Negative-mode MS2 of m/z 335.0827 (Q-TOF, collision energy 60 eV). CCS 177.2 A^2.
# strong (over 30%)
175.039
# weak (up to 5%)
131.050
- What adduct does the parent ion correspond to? [M-H]-
- Which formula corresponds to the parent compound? C14H16N4O4S
- Best-matching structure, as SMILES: C=CCN(CC=C)S(=O)(=O)c1cnc2c(c1)c(=O)[nH]c(=O)n2C
